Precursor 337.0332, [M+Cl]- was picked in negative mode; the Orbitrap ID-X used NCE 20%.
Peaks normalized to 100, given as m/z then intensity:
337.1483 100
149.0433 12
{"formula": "C14H11FN4OS", "precursor_ion": "C14H11ClFN4OS-", "smiles": "O=C(NCc1cn(-c2ccc(F)cc2)nn1)c1cccs1"}
